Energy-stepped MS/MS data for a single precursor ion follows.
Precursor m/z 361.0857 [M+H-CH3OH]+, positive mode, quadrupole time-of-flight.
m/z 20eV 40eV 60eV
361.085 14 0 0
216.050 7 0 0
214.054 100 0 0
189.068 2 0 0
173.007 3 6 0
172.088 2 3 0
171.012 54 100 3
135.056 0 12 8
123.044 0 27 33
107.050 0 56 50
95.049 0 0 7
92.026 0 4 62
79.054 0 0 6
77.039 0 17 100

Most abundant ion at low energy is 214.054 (C9H12NO3S+); at high energy it is 77.039 (C6H5+).
1. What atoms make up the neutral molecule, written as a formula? C18H20N2O6S
2. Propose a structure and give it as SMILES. COC(=O)c1ccccc1NC(=O)CN(C)S(=O)(=O)c1ccc(OC)cc1
